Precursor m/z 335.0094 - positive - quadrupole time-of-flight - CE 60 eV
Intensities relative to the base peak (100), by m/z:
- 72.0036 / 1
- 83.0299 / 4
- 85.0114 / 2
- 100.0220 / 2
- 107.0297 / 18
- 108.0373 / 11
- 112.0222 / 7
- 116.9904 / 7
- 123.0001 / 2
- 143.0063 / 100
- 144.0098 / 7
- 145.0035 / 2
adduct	[M+H]+
neutral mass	334.0013
formula	C12H12ClFN2O2S2
rdbe	7
smiles	Cc1cnc(CNS(=O)(=O)Cc2cc(Cl)ccc2F)s1
